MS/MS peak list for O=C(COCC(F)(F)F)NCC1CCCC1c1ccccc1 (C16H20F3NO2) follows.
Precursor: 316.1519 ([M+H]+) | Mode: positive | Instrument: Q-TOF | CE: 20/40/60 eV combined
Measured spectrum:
MAJOR [>30%]: [316.153 / 91.055]
MODERATE [5-30%]: [170.043 / 159.117 / 158.043 / 117.070 / 113.021 / 81.071]
